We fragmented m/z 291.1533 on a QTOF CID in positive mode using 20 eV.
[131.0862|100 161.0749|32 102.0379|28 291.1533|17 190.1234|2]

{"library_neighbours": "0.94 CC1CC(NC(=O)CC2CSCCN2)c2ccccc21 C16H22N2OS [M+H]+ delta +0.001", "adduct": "[M+H]+", "formula": "C16H22N2OS", "smiles": "Cc1cccc2c1CCC2NC(=O)CC1CSCCN1"}
